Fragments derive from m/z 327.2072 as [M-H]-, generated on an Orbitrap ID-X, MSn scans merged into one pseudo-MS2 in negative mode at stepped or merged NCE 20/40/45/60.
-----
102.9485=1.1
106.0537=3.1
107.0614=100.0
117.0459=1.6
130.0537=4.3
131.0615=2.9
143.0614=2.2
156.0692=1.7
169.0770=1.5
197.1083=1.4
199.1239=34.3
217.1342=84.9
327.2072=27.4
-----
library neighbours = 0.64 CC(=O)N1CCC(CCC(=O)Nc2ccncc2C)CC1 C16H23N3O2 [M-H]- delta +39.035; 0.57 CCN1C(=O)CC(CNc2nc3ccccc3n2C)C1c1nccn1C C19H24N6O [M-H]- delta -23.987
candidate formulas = C10H26F2N8O2 (-0.6 ppm), C20H28N2O2 (-1.8 ppm), C15H28F4N2O (+2.1 ppm); 10 CHNOPSFCl formulas within 5 ppm
formula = C20H28N2O2
fragments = 217.1342 C13H17N2O-; 199.1239 C13H15N2-; 130.0537 C8H6N2-; 107.0614 C6H7N2-; 106.0537 C6H6N2-
smiles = O=C(Nc1ccccc1NC(=O)C1CCCCC1)C1CCCCC1
name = N-{2-[(cyclohexylcarbonyl)amino]phenyl}cyclohexanecarboxamide
